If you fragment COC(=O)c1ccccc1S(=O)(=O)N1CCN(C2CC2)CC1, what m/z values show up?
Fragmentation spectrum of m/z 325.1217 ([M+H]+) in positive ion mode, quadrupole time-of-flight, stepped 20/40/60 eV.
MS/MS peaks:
[
77.040, 135
97.077, 533
123.093, 119
125.108, 452
135.045, 214
199.007, 367
293.096, 254
325.123, 1000
]
